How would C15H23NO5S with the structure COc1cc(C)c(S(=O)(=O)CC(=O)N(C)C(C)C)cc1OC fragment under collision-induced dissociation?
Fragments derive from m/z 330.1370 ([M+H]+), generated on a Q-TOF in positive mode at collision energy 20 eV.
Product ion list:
tall: [152.0836]
medium: [165.0918 178.0539 224.1288 266.1759 288.0906 330.1381]
short: [74.0974 137.0603 151.0758]
CCS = 176.5
